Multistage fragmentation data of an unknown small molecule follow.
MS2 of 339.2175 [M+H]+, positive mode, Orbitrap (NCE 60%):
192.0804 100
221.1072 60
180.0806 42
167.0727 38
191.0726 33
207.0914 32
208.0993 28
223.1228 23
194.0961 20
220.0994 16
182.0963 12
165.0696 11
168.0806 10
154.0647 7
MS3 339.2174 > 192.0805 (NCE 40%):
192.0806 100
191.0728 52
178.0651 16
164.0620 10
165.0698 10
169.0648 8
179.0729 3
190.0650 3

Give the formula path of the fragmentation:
C20H27N4O+ -(C6H17N3O)-> C14H10N+
formula: C20H26N4O
class: Quinolines and derivatives / Indoloquinolines
smiles: c12cccc3c1c(c[nH]2)CC1C3=CC(NC(=O)N(CC)CC)CN1C
name: Lisuride
